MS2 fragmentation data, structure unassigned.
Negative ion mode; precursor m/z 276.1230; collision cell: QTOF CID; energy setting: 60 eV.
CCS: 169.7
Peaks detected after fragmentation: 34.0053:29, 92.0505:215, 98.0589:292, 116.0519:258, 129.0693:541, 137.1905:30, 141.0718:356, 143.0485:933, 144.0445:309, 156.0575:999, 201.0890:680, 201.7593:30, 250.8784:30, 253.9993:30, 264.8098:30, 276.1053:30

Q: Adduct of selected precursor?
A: [M-H]-
Q: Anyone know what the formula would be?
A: C15H19NO4
Q: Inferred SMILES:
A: Cc1ccccc1C1(C(=O)NCC(=O)O)CCOCC1
Q: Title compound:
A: 2-{[4-(2-methylphenyl)oxan-4-yl]formamido}acetic acid
